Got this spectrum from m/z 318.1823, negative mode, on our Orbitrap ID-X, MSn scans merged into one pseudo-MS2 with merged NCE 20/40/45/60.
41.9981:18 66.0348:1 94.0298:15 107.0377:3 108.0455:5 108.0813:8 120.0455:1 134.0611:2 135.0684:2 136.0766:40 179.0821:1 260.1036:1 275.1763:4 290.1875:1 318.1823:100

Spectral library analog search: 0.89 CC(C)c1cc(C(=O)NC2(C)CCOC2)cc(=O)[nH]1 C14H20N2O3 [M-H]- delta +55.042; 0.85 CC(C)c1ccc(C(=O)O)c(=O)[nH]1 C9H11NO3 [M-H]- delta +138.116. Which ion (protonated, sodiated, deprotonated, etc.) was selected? [M-H]-. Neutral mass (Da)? 319.1896. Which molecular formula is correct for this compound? C17H25N3O3. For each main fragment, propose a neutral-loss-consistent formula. 136.0766 C8H10NO-; 108.0813 C7H10N-; 108.0455 C6H6NO-; 94.0298 C5H4NO-; 41.9981 CNO-. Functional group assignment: amide; lactam; pyridine; piperazine. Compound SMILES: CC(C)CC1C(=O)NCCN1C(=O)c1cc(C(C)C)[nH]c(=O)c1.
